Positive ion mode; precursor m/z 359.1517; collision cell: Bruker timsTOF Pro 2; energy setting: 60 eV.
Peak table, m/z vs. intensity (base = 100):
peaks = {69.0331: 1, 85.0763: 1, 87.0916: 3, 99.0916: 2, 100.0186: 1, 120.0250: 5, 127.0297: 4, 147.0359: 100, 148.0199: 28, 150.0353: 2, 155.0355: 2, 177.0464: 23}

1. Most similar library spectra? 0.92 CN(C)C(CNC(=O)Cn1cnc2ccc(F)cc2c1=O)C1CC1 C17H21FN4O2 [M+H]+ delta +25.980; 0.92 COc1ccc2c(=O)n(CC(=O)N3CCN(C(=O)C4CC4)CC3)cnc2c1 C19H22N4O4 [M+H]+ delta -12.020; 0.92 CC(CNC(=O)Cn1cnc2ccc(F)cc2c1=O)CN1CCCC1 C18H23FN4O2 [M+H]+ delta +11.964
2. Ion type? [M+H]+
3. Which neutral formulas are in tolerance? C18H19FN4O3 (+0.9 ppm), C13H23ClN8S (-3.0 ppm), C18H22ClF3N2 (+5.8 ppm), C14H15FN10O (+8.3 ppm), C16H29Cl2FO3 (-9.4 ppm); 77 CHNOPSFCl formulas within 10 ppm
4. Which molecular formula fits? C18H19FN4O3
5. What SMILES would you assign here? O=C(Cn1cnc2cccc(F)c2c1=O)N1CCN(C(=O)C2CC2)CC1
